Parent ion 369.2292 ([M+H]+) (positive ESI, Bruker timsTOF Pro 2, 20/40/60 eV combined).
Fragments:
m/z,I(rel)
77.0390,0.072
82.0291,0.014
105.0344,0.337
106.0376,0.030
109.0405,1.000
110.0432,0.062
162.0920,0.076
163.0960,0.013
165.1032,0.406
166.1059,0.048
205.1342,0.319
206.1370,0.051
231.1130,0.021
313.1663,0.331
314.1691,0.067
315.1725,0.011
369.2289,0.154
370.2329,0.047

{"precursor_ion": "C21H29N4O2+", "neutral_losses": "C4H8 (butene) to 313.1663", "formula": "C21H28N4O2", "rdbe": "10", "groups": "amide; benzene ring; pyrazole", "smiles": "c1ccccc1C(=O)N1CCCN(C(=O)c2cn(C(C)(C)C)nc2C)CC1"}
